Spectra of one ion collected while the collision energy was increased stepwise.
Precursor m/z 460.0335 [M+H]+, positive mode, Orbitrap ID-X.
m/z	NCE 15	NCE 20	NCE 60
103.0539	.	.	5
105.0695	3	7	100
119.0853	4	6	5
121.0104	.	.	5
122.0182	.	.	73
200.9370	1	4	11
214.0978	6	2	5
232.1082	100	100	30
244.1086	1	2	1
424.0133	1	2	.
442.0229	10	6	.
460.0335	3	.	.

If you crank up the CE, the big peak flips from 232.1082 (C12H14N3O2+) to 105.0695 (C8H9+).
{"fragments": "232.1082 C12H14N3O2+, 200.9370 C7H6BrS+, 122.0182 C7H6S+, 105.0695 C8H9+", "formula": "C20H18BrN3O3S", "smiles": "O=C(CSc1ccc(Br)cc1)Nc1cn(CCc2ccccc2)nc1C(=O)O"}
